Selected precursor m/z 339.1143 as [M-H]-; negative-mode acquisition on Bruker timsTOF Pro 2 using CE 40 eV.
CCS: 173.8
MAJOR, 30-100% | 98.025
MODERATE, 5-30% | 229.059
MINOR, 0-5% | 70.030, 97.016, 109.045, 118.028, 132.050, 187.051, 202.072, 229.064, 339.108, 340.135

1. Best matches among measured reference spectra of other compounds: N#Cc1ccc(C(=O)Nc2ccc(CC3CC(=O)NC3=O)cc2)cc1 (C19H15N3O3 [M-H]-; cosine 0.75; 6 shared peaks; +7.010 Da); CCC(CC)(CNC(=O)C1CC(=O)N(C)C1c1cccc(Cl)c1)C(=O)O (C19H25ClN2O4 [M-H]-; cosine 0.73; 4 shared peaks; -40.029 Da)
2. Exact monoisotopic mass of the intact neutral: 340.1223
3. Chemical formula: C19H17FN2O3
4. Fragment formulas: 98.025 C4H4NO2-
5. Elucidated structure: Cc1ccc(F)cc1C(=O)Nc1ccc(CC2CC(=O)NC2=O)cc1
